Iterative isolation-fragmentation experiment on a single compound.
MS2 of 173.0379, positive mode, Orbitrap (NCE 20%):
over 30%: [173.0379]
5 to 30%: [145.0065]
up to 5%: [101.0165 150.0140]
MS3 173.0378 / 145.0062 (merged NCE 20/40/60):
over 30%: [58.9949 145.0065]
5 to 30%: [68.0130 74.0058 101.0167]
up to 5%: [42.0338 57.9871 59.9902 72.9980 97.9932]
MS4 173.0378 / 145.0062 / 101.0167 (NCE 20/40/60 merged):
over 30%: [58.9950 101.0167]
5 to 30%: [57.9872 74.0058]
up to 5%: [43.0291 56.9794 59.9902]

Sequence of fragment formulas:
C6H9N2O2S+, minus C2H4 gives C4H5N2O2S+, minus CO2 gives C3H5N2S+
1. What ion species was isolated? [M+H]+
2. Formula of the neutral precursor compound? C6H8N2O2S
3. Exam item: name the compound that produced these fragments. 2-(ethylamino)-1,3-thiazole-5-carboxylic acid
4. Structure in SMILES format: O=C(O)c1cnc(NCC)s1
